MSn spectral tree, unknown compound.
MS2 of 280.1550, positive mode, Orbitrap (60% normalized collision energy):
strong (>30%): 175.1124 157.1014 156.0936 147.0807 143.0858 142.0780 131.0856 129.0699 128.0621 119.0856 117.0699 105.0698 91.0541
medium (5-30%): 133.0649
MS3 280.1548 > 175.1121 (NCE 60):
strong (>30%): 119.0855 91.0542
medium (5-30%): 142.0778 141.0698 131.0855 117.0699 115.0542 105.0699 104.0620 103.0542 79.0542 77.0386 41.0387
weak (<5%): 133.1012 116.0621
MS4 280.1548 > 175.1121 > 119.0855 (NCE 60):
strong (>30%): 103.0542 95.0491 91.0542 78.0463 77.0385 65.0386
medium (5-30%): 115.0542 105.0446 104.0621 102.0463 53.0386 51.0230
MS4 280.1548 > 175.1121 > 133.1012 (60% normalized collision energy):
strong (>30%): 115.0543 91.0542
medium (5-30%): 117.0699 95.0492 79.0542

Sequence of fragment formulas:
C15H22NO4+ -(C3H7NO3)-> C12H15O+ -(C3H4O)-> C9H11+
C15H22NO4+ -(C3H7NO3)-> C12H15O+ -(C2H2O)-> C10H13+
1. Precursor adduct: [M+NH4]+
2. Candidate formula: C15H18O4
3. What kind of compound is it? Terpene lactones
4. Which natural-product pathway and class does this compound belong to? Terpenoids > Sesquiterpenoids
5. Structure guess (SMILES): C=C1C(=O)OC2C1CCC(C)=C1CCC(=O)OC12C
6. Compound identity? Psilostachyin B
7. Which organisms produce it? Ambrosia tenuifolia, Ambrosia psilostachya, Ambrosia confertiflora, Ambrosia artemisiifolia, among others
